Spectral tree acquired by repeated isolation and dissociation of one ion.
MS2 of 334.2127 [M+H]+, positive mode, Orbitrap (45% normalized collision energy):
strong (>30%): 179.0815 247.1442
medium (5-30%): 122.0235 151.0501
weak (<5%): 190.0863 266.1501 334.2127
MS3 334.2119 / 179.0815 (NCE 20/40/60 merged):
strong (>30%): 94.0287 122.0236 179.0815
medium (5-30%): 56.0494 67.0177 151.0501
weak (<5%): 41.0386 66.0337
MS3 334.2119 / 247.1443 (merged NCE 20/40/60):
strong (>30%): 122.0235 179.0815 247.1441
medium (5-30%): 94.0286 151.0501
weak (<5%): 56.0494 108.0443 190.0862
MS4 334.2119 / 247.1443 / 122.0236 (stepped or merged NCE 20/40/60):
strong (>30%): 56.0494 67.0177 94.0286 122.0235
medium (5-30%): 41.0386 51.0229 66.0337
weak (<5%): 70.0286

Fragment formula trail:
C18H28N3O3+, minus C9H17NO gives C9H11N2O2+
C18H28N3O3+, minus C4H9NO gives C14H19N2O2+, minus C8H15N gives C6H4NO2+
{"formula": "C18H27N3O3", "smiles": "O=C(NCCCN1CCOCC1)c1ccnc(OC2CCCC2)c1"}
